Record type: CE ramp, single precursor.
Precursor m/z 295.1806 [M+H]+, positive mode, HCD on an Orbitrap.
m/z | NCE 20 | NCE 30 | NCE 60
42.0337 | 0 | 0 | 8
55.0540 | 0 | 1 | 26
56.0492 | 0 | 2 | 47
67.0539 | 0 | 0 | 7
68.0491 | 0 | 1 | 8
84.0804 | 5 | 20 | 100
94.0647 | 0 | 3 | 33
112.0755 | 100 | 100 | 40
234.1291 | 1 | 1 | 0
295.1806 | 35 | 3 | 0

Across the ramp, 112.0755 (C6H10NO+) is the base peak at the low end and 84.0804 (C5H10N+) at the high end.
Formula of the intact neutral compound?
C19H22N2O
Annotation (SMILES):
O=C(Nc1ccccc1Cc1ccccc1)C1CCNCC1
